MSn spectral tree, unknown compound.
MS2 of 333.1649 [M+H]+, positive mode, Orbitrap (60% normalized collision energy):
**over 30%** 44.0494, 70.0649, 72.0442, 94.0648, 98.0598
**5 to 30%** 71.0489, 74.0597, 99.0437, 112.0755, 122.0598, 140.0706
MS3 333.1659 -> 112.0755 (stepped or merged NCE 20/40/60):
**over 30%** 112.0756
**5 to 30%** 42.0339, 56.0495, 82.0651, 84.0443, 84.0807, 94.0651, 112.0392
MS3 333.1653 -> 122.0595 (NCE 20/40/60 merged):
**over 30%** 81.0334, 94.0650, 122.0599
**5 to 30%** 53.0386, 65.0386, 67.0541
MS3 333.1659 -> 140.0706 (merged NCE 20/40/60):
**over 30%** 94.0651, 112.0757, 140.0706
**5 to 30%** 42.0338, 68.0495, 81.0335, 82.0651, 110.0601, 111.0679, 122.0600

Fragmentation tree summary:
C14H25N2O7+ -(C8H15NO6)-> C6H10NO+
C14H25N2O7+ -(C7H17NO6)-> C7H8NO+
C14H25N2O7+ -(C7H15NO5)-> C7H10NO2+
- Give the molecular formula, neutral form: C14H24N2O7
- What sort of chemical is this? Organoheterocyclic compounds > Dioxanes > 1,4-dioxanes
- What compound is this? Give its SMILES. CNC1C(O)C(NC)C2OC3(O)C(=O)CC(C)OC3OC2C1O
- Proper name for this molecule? Spectinomycin
